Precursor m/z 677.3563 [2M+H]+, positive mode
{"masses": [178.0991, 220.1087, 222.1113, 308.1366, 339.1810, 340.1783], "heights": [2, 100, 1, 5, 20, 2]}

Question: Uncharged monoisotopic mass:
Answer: 338.1743
Question: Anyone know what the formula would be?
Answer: C19H22N4O2
Question: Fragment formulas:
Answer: 339.1810 C19H23N4O2+, 220.1087 C11H14N3O2+
Question: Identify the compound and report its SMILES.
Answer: CN1C(=O)CCC(C(=O)N2Cc3ccccc3C2)C1c1cnn(C)c1
Question: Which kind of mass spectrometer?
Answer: Bruker timsTOF Pro 2
Question: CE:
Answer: 40 eV
Question: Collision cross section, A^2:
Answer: 271.7
